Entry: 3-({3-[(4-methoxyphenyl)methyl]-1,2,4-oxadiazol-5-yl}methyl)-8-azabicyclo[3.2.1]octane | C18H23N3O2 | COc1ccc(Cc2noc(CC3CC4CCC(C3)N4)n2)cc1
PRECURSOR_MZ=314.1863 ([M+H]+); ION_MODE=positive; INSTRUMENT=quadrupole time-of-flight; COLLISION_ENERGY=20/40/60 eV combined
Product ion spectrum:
large: 121.0652 [C8H9O+]	314.1866 [C18H24N3O2+]
medium: 77.0387 [C6H5+]	78.0463 [C6H6+]	91.0544 [C7H7+]	163.0873 [C9H11N2O+]
small: 93.0699 [C7H9+]	110.0969 [C7H12N+]	124.1126 [C8H14N+]	148.0635 [C8H8N2O+]	152.1074	189.0663 [C10H9N2O2+]
CCS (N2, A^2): 166.3
